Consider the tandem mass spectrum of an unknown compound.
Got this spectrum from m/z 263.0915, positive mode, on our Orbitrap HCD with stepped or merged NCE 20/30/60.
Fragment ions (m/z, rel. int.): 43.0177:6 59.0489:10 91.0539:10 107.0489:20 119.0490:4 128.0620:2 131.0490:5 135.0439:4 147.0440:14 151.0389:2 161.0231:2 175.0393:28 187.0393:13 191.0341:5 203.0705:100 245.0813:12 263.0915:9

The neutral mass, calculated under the [M+H]+ assumption, is 263.0915 - 1.0073 = 262.0842 Da.
At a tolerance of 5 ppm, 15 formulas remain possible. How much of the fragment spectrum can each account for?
C14H14O5 +0.4 ppm, 100%
C12H16F2O2S +1.2 ppm, 91%
C7H14N6O3S -2.2 ppm, 93%
C8H15N4O4P +4.3 ppm, 95%
C14H14O5 accounts for m/z 245.0813 as C14H13O4+, something the runner-up C8H15N4O4P cannot do.
The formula C14H14O5 best accounts for the observed fragments, at +0.4 ppm and RDBE 8.
Key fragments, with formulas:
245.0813 C14H13O4+, loss of water (H2O)
203.0705 C12H11O3+, loss of C2H4O2
187.0393 C11H7O3+, loss of C3H8O2
175.0393 C10H7O3+, loss of C4H8O2
147.0440 C9H7O2+, loss of C5H8O3
These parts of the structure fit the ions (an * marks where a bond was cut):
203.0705 *c1c(OC(*)(C)C)ccc2ccc(=O)oc12
175.0393 *c1ccc2ccc(=O)oc2c1C(*)O
147.0440 *c1ccc2ccc(=O)oc2c1*
Compound: Khellactone. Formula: C14H14O5. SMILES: CC1(C)Oc2ccc3ccc(=O)oc3c2C(O)C1O.
Stereo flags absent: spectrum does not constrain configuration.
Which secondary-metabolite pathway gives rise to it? Shikimates and Phenylpropanoids > Coumarins
Family-level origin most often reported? Apiaceae
